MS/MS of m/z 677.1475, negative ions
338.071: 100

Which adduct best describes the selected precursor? [2M-H]-. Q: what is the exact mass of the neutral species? 339.0777. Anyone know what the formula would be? C15H17NO6S. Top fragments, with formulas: 338.071 C15H16NO6S-. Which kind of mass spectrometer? Bruker timsTOF Pro 2. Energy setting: 20 eV. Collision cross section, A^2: 242.0.
